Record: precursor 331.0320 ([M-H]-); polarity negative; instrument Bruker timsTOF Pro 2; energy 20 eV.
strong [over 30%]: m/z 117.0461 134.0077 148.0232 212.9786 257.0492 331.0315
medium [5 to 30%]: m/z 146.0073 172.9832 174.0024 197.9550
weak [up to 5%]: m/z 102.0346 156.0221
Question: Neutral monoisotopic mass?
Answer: 332.0386
Question: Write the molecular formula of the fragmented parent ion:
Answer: C16H12ClN2O2S-
Question: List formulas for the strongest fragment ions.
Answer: 212.9786 C9H6ClO2S-, 197.9550 C8H3ClO2S-, 174.0024 C9H4NOS-, 148.0232 C8H6NS-, 134.0077 C7H4NS-
Question: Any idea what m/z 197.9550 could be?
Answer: C8H3ClO2S-
Question: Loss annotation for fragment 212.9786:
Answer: C7H6N2
Question: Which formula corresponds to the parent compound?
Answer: C16H13ClN2O2S
Question: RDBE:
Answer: 11
Question: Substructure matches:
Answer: amide, methoxy, nitrile, thioether, benzene ring, aryl chloride
Question: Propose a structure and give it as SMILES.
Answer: COc1ccc(Cl)c(NC(=O)CSc2ccc(C#N)cc2)c1
